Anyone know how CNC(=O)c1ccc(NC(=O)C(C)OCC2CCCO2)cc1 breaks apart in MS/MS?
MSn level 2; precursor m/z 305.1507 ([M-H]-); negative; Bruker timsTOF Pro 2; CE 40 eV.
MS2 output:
ABUNDANT (over 30%) at m/z 92.052 [C6H6N-],149.072 [C8H9N2O-],203.081 [C11H11N2O2-].
LESS ABUNDANT (5 to 30%) at m/z 118.028 [C7H4NO-],146.059,175.049 [C9H7N2O2-],188.062,203.086,231.114 [C13H15N2O2-].
CCS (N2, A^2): 182.2
